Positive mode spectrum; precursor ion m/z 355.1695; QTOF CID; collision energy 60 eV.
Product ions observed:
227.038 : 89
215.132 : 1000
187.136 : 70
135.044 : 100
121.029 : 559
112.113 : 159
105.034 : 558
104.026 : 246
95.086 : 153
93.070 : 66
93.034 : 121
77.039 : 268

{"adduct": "[M+H]+", "formula": "C17H26N2O4S", "smiles": "COCCS(=O)(=O)c1ccc(C(=O)N2CCCC(C)C2CN)cc1"}
